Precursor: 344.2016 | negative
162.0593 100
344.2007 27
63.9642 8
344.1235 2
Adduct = [M-H]-
Neutral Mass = 345.2086
Candidate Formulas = C16H28F5NO (-0.7 ppm), C16H31N3O3S (+0.8 ppm), C17H24FN7 (+3.3 ppm), C9H28FN9O2S (+5.2 ppm), C14H28FN7S (-6.4 ppm); 23 CHNOPSFCl formulas within 10 ppm
Formula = C16H31N3O3S
Precursor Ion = C16H30N3O3S-
Rdbe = 3
Groups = sulfone; tertiary amine; urea; piperidine
Smiles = CC1CN(C(=O)NCC2N(C)CCCC2(C)C)CCS(=O)(=O)C1
Instrument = Bruker timsTOF Pro 2
Collision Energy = stepped 20/40/60 eV
Ccs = 183.2
